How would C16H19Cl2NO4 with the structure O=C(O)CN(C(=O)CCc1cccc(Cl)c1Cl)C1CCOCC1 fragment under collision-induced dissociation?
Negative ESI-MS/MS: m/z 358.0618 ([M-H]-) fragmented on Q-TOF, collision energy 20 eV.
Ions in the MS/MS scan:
LARGE (> 30 %)	158.0827 358.0626
MEDIUM (5–30 %)	198.9724 314.0723
Collision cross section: 184.4
